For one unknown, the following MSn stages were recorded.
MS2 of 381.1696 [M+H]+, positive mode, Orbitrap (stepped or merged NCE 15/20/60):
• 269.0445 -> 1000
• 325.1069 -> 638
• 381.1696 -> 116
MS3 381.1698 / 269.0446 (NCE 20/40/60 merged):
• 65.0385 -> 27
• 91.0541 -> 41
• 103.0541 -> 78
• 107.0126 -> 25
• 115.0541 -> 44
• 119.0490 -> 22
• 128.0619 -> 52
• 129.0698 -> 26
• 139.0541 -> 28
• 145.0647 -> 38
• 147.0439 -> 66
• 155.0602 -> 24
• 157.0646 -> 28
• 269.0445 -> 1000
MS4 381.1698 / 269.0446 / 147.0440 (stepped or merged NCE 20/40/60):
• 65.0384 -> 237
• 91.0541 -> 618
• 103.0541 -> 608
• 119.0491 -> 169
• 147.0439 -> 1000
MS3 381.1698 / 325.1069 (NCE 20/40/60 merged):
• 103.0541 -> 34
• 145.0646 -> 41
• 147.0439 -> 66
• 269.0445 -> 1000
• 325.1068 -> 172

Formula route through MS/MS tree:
C23H25O5+, minus C8H16 gives C15H9O5+
C23H25O5+, minus C4H8 gives C19H17O5+
formula: C23H24O5
class: Organoheterocyclic compounds > Benzopyrans
np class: Shikimates and Phenylpropanoids > Xanthones > Plant xanthones
name: 8-Desoxygartanin
smiles: c1ccc2c(=O)c3c(O)c(CC=C(C)C)c(O)c(CC=C(C)C)c3oc2c1O
